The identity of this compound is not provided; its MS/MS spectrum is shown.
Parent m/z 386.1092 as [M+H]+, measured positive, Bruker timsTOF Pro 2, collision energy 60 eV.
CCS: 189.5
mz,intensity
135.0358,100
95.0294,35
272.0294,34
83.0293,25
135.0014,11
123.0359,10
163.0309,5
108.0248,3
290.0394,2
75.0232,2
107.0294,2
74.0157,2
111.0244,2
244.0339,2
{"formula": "C18H16FN5O2S", "groups": "amide; benzene ring; pyrrolidine; thiophene; aryl fluoride", "smiles": "n1c(C(=O)N2CCCC2C(N)=O)nn(-c2ccc(F)cc2)c1-c1cccs1"}
